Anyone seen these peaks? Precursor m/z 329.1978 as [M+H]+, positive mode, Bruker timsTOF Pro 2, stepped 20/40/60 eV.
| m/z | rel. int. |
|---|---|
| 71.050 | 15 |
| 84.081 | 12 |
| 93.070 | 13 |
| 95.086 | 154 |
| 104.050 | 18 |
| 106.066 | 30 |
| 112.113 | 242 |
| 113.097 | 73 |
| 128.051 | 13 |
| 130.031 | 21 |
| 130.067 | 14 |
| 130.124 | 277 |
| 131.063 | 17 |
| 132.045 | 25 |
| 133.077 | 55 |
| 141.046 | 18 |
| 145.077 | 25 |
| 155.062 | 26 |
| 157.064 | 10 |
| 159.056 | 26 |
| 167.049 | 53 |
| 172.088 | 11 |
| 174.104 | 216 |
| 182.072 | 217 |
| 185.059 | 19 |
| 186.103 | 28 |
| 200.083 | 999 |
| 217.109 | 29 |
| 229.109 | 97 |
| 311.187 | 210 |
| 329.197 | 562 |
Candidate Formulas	C18H24N4O2 (+1.8 ppm), C15H28ClF3N2 (+3.7 ppm), C13H22F2N8 (-9.2 ppm); 29 CHNOPSFCl formulas within 10 ppm
Formula	C18H24N4O2
Fragments	200.083 C11H10N3O+; 130.124 C7H16NO+; 112.113 C7H14N+
Smiles	CCC1(CO)CCCN1C(=O)Nc1cn(C)nc1-c1ccccc1
